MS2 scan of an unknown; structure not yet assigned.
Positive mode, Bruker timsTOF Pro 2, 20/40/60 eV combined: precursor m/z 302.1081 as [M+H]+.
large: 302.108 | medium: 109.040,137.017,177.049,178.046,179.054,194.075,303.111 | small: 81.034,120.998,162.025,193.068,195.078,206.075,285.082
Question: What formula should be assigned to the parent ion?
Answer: C14H16N5OS+
Question: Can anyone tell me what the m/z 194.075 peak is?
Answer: C9H12N3S+
Question: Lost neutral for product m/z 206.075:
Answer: C4H4N2O
Question: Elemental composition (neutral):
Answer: C14H15N5OS
Question: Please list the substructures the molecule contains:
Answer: aniline nitrogen, thiophene, pyrimidine
Question: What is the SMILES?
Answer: CCc1cc2c(NCc3ccc(=O)[nH]n3)nc(C)nc2s1
